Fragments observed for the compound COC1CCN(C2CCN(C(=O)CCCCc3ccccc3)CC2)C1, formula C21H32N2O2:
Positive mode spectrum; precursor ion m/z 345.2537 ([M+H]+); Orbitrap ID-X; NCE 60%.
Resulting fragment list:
42.0336	4	C2H4N+
55.0539	19	C4H7+
56.0492	28	C3H6N+
67.0538	3	C5H7+
70.0648	12	C4H8N+
82.0648	3	C5H8N+
84.0804	100	C5H10N+
91.0539	24	C7H7+
102.0910	11	C5H12NO+
110.0961	9	C7H12N+
114.0910	7	C6H12NO+
117.0696	35	C9H9+
143.0852	2	C11H11+
161.0959	6	C11H13O+
